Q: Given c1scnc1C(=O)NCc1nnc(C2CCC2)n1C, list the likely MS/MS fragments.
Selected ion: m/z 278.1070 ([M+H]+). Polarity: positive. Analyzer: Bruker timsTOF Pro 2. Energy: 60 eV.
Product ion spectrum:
productMz <- c(111.9855, 122.0718, 68.0496, 83.9903, 110.0717, 165.0775, 69.0444)
h <- c(100, 75, 44, 24, 24, 8, 4)
assignment <- c("C4H2NOS+", "C6H8N3+", NA, "C3H2NS+", "C5H8N3+", "C7H9N4O+", NA)
